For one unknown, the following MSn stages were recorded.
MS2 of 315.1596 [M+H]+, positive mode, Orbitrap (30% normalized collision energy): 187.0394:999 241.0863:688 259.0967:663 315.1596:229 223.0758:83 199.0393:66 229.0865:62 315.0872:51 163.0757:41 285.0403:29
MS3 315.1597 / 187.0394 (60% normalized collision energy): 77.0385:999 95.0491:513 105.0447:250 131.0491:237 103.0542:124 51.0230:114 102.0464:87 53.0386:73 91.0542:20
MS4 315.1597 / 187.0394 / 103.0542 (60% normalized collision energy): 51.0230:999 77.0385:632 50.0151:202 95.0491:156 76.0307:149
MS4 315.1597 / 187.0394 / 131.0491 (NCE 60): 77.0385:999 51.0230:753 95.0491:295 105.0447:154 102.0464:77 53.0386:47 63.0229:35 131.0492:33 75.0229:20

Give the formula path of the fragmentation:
C19H23O4+, minus C8H16O gives C11H7O3+, minus C2O2 gives C9H7O+
Q: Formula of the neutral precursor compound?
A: C19H22O4
Q: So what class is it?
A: Furanocoumarins
Q: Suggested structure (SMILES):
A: CC(C)=CCc1c2c(cc3ccc(=O)oc13)CC(C(C)(C)O)O2
